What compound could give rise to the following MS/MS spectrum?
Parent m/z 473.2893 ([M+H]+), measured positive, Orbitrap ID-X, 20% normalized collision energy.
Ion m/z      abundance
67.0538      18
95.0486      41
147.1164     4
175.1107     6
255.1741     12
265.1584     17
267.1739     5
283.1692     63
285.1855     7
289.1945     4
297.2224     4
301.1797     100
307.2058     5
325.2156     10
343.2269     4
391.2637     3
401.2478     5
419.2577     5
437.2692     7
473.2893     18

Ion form [M+H]+; neutral M computed as 473.2893 - 1.0073 = 472.2820.
Exam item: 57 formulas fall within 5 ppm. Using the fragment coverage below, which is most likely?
C15H41N10O3PS -0.3 ppm, 73%
C28H40O6 -1.0 ppm, 91%
C19H34F2N10O2 -3.0 ppm, 77%
Looks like C28H40O6 is the answer: fragments fit, -1.0 ppm, RDBE 9.
Main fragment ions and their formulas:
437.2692 C28H37O4+, loss of two waters (H4O2)
325.2156 C22H29O2+, loss of C6H12O4
301.1797 C19H25O3+, loss of C9H16O3
285.1855 C19H25O2+, loss of C9H16O4
283.1692 C19H23O2+, loss of C9H18O4
265.1584 C19H21O+, loss of C9H20O5
255.1741 C18H23O+, loss of C10H18O5
95.0486 C6H7O+, loss of C22H34O5
67.0538 C5H7+, loss of C23H34O6
Which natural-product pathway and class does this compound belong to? Terpenoids > Steroids
The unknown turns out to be Dihydrowithaferin A; its formula is C28H40O6 and its SMILES is CC1=C(CO)C(=O)OC(C(C)C2CCC3C4CC5OC56C(O)CCC(=O)C6(C)C4CCC23C)C1.
